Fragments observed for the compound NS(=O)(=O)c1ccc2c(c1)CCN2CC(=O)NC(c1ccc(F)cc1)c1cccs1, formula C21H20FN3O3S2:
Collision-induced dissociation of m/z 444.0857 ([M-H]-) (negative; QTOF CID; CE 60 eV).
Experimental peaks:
strong (>30%): 78.9736 79.9811 82.9960 116.0502 120.0260 132.0457 145.0771 180.0129 194.0282 195.0238 209.0396
medium (5-30%): 197.0409
